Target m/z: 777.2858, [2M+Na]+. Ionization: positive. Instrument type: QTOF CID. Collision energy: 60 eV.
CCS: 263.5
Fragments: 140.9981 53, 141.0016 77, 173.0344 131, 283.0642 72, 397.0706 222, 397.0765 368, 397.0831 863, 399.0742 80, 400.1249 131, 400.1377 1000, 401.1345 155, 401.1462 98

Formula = C20H19N5O3
Precursor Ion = C40H38N10NaO6+
Fragments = 400.1377 C20H19N5NaO3+; 173.0344 C9H5N2O2+
Smiles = NC(=O)c1ccc(N2CCCC2)c(NC(=O)c2cnc3ccccn3c2=O)c1
